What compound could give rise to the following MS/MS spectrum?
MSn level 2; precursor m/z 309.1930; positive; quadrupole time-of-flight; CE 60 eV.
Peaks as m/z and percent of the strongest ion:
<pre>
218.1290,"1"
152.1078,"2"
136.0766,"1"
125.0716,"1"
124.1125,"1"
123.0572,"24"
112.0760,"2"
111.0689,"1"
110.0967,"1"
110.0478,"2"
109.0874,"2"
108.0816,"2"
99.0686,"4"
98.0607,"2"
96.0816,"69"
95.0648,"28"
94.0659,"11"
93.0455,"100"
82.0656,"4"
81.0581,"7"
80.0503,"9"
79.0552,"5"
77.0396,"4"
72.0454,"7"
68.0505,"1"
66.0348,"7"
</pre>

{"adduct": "[M+H]+", "neutral_mass": "308.1848", "formula": "C15H24N4O3", "smiles": "COc1nccnc1CN1CCCC(O)(CC(=O)N(C)C)C1"}
